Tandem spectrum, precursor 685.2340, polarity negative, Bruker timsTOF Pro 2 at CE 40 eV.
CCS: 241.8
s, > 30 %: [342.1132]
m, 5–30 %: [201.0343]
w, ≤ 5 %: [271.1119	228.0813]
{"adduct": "[2M-H]-", "neutral_mass": "343.1202", "formula": "C14H21N3O5S", "fragments": "342.1132 C14H20N3O5S-", "smiles": "OC(=O)C1N(S(=O)(=O)c2cnn(C3CCOC3)c2)CCC1(C)C", "name": "3,3-dimethyl-1-{[1-(oxolan-3-yl)-1H-pyrazol-4-yl]sulfonyl}pyrrolidine-2-carboxylic acid"}
